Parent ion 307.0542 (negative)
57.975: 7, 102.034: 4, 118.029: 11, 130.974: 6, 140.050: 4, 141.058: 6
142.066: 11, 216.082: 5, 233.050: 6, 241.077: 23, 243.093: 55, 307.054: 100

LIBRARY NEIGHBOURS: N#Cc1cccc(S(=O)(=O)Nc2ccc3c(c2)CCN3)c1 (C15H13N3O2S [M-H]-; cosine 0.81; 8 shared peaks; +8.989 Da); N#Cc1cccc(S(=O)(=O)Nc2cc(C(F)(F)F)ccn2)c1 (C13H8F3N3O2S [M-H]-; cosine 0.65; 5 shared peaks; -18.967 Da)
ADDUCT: [M-H]-
CANDIDATE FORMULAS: C9H13F5N2O2S (-1.0 ppm), C17H12N2O2S (-1.5 ppm), C19H13ClO2 (+3.5 ppm); 36 CHNOPSFCl formulas within 5 ppm
FORMULA: C17H12N2O2S
PRECURSOR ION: C17H11N2O2S-
GROUPS: aniline nitrogen; nitrile; sulfonamide; benzene ring
SMILES: N#Cc1ccc(S(=O)(=O)Nc2cccc3ccccc23)cc1
INSTRUMENT: Orbitrap ID-X
COLLISION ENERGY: NCE 20/45/60 merged
